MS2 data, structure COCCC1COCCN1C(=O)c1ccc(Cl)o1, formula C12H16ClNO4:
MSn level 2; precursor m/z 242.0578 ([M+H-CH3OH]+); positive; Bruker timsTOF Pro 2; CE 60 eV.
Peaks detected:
72.984 : 462 | 100.979 : 60 | 128.975 : 1000
